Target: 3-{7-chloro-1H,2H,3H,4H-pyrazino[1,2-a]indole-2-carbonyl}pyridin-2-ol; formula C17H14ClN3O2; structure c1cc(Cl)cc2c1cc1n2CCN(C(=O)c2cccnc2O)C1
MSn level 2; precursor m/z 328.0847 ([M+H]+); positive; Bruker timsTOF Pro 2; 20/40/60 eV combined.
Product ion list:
122.0241 (1.000)
94.0292 (0.245)
328.0851 (0.181)
207.0645 (0.124)
190.0422 (0.101)
205.0532 (0.075)
206.0601 (0.075)
310.0748 (0.065)
171.0920 (0.043)
155.0731 (0.032)
139.0506 (0.031)
163.0488 (0.030)
165.0659 (0.029)
66.0338 (0.023)
